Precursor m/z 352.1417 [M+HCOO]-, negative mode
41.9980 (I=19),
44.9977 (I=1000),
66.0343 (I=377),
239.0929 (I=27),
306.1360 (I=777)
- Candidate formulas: C9H19ClFN9 (-0.3 ppm), C17H17N5O (+0.6 ppm), C11H22ClF4N3 (-1.1 ppm), C15H22N3O2P (-4.8 ppm), C12H17F4N5 (+4.8 ppm); 12 CHNOPSFCl formulas within 5 ppm
- Anyone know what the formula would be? C17H17N5O
- Major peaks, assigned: 306.1360 C17H16N5O-, 66.0343 C4H4N-
- Can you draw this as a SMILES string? C(CNC(=O)c1cccc(Nc2ncccn2)c1)n1cccc1
- MS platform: Orbitrap ID-X
- Which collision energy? merged NCE 15/20/60
